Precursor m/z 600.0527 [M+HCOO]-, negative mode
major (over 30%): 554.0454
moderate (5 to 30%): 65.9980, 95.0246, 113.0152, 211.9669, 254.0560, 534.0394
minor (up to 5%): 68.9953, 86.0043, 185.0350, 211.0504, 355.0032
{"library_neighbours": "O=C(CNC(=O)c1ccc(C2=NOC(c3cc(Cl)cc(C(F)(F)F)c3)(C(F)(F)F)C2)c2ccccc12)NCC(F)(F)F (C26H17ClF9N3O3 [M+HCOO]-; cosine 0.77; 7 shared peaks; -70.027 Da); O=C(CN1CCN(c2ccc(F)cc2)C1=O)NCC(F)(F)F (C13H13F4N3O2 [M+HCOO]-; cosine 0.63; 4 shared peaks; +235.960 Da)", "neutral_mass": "555.0551", "formula": "C22H17Cl2F6N3O3", "fragments": "554.0454 C22H16Cl2F6N3O3-; 534.0394 C22H15Cl2F5N3O3-; 113.0152 C4H2FN2O-; 95.0246 C4H3N2O-; 65.9980 C3NO-", "class": "Benzenoids > Benzene and substituted derivatives > Benzoic acids and derivatives", "smiles": "Cc1cc(C2=NOC(c3cc(Cl)cc(Cl)c3)(C(F)(F)F)C2)ccc1C(=O)NCC(=O)NCC(F)(F)F", "name": "Fluralaner", "instrument": "Orbitrap ID-X, MSn scans merged into one pseudo-MS2", "collision_energy": "stepped or merged NCE 15/20/40/60"}
